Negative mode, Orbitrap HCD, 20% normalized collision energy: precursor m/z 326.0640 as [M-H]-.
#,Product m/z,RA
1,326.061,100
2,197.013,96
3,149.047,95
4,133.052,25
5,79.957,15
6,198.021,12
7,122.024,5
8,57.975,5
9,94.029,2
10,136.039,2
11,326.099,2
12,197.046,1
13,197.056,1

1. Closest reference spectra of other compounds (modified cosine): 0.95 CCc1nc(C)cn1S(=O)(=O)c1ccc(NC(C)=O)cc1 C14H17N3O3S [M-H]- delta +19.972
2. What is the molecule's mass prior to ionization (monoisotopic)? 327.0711
3. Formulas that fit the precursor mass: C13H17N3O3S2 (+0.4 ppm), C10H13ClF3N5O2 (+0.9 ppm), C13H14F5NOS (-1.1 ppm), C10H18FN3O4S2 (-3.1 ppm), C12H13N3O8 (+3.1 ppm); 37 CHNOPSFCl formulas within 5 ppm
4. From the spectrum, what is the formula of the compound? C13H17N3O3S2
5. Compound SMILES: CCSC1=NCCN1S(=O)(=O)c1ccc(NC(C)=O)cc1
